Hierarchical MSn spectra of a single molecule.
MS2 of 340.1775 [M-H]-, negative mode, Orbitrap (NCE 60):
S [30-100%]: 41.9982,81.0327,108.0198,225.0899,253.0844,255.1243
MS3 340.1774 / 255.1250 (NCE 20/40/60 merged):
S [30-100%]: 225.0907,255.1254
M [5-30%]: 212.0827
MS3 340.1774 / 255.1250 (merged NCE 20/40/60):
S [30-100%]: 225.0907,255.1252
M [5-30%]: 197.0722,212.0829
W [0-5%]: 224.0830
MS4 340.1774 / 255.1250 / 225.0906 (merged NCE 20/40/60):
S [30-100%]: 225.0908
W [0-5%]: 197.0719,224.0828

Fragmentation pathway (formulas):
C18H22N5O2-, minus C4H7NO gives C14H15N4O-, minus CH4N gives C13H11N3O-
Question: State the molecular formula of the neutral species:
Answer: C18H23N5O2
Question: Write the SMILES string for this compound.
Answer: CNCc1c(C)cc(C(=O)Nc2cn[nH]c2C(=O)NC2CC2)cc1C
